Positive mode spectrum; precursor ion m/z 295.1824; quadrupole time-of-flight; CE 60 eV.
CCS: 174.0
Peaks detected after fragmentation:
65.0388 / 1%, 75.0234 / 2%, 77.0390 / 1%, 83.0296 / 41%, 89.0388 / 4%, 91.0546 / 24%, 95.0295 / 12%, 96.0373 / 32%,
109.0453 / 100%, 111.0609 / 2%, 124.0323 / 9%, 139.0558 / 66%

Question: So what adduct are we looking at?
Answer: [M+H]+
Question: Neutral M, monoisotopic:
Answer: 294.1744
Question: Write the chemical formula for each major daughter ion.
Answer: 139.0558 C8H8FO+; 109.0453 C7H6F+; 83.0296 C5H4F+
Question: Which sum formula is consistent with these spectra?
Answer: C16H23FN2O2
Question: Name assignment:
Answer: 3-[(3-fluoro-5-methoxyphenyl)methyl]-1-(3-methylcyclohexyl)urea
Question: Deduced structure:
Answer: COc1cc(F)cc(CNC(=O)NC2CCCC(C)C2)c1
